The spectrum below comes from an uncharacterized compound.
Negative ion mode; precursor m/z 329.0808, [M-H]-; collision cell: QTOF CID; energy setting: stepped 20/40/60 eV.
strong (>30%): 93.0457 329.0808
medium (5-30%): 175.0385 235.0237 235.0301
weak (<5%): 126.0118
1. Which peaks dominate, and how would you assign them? 126.0118 C6H5ClN-; 93.0457 C5H5N2-
2. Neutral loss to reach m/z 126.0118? C10H9N3O2
3. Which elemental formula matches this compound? C16H15ClN4O2
4. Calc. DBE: 11
5. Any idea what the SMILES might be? O=C(Nc1ccncc1)NC1CCN(c2ccccc2Cl)C1=O
